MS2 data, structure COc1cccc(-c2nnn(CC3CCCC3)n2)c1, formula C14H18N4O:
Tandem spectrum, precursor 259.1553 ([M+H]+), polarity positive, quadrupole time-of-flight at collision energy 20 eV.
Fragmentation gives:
30-100%: 177.078 [C8H9N4O+] 149.072
5-30%: 134.061 259.156 [C14H19N4O+]
0-5%: 83.087 [C6H11+]
